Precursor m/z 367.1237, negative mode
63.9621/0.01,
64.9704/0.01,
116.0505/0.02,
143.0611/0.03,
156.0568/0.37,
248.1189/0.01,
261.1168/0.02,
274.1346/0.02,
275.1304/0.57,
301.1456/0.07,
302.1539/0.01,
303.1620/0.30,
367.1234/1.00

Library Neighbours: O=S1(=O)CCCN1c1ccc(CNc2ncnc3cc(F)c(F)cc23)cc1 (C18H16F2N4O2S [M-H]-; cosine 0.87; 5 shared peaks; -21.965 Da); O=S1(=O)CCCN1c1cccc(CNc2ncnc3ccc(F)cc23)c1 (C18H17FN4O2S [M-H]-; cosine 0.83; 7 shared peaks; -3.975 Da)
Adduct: [M-H]-
Candidate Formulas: C19H20N4O2S (+0.8 ppm), C18H22ClF5 (-5.5 ppm), C12H22F5N2O3P (+5.9 ppm); 104 CHNOPSFCl formulas within 10 ppm
Formula: C19H20N4O2S
Neutral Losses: O2S (sulfur dioxide) to 303.1620
Smiles: Cc1ccc2ncnc(NCc3ccc(N4CCCS4(=O)=O)cc3)c2c1
Instrument: Bruker timsTOF Pro 2
Collision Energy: 20/40/60 eV combined
Ccs: 198.8
